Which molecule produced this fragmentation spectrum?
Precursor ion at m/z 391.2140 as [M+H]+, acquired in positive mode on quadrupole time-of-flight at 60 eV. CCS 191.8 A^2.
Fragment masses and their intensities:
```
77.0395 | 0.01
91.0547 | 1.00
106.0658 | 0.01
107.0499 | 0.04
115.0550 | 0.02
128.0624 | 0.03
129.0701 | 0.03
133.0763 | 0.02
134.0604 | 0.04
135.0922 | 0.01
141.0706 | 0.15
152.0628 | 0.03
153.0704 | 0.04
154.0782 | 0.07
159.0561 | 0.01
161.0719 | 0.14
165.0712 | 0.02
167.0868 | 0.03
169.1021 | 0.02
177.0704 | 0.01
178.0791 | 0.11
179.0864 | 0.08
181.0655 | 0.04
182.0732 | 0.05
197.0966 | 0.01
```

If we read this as [M+H]+, the neutral should be 391.2140 - 1.0073 = 390.2067 Da.
Formula: C23H26N4O2, +2.9 ppm, RDBE 13 (one of 76 candidates at 10 ppm).
Fragments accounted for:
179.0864 C14H11+, loss of C9H16N4O2
178.0791 C14H10+, loss of C9H17N4O2
161.0719 C9H9N2O+, loss of C14H18N2O
141.0706 C11H9+, loss of C12H18N4O2
91.0547 C7H7+, loss of C16H20N4O2; benzyl/tropylium
Fragment-to-structure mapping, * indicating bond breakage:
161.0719 *CC1CCn2ncc(C(*)=O)c2C1
91.0547 *Cc1ccccc1
Verdict: 5-[({[3-(benzyloxy)phenyl]methyl}amino)methyl]-4H,5H,6H,7H-pyrazolo[1,5-a]pyridine-3-carboxamide, formula C23H26N4O2, SMILES n12ncc(C(N)=O)c1CC(CNCc1cccc(OCc3ccccc3)c1)CC2.
